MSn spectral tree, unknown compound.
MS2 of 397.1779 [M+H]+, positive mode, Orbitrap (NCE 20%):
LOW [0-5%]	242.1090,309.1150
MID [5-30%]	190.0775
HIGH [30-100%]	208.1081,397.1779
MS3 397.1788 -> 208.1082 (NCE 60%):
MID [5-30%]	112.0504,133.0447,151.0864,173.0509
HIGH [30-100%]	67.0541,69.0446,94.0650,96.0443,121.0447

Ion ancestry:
C20H22FN6O2+ -(C10H8FN3)-> C10H14N3O2+
MolecularFormula: C20H21FN6O2
Propose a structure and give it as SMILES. C1CC(Nc2nccc(-c3ccccc3F)n2)CN1c1cc(=O)n(C)c(=O)n1C
